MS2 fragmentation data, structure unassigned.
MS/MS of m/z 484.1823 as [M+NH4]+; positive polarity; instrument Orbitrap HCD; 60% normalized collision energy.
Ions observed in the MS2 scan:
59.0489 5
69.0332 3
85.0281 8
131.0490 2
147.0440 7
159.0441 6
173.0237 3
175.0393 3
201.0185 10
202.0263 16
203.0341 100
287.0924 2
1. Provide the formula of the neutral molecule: C22H26O11
2. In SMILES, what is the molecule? CC(C)(OC1OC(CO)C(O)C(O)C1O)C(O)COc1c2ccoc2cc2oc(=O)ccc12
3. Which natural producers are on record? Prangos pabularia
